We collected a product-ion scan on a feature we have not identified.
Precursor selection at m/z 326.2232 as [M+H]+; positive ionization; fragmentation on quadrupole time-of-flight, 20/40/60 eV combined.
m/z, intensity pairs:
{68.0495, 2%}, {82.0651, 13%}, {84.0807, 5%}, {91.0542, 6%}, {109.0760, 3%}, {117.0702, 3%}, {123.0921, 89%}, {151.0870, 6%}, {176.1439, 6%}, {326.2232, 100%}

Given [M+H]+, one obtains M = 326.2232 - 1.0073 = 325.2159 Da.
Against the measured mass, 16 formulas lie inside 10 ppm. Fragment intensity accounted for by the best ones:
C20H27N3O +1.6 ppm, 100%
C17H28FN3O2 -1.9 ppm, 100%
C13H24FN9 +6.3 ppm, 95%
C17H31N3OS -8.8 ppm, 100%
Equal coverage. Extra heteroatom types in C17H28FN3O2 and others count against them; C20H27N3O stands (+1.6 ppm, RDBE 9).
Reading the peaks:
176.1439 C12H18N+, loss of C8H10N2O
151.0870 C8H11N2O+, loss of C12H17N
123.0921 C7H11N2+, loss of C13H17NO
91.0542 C7H7+, loss of C13H21N3O; benzyl/tropylium
84.0807 C5H10N+, loss of C15H18N2O; tetrahydropyridinium (piperidine type)
82.0651 C5H8N+, loss of C15H20N2O
Fragment-to-structure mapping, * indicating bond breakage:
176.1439 *N1CCCCC1Cc1ccccc1
151.0870 *C(=O)Cc1c(C)nn(C)c1C
123.0921 *Cc1c(C)nn(C)c1C
91.0542 *Cc1ccccc1
Result: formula C20H27N3O, SMILES c1cccc(CC2CCCCN2C(=O)Cc2c(C)nn(C)c2C)c1
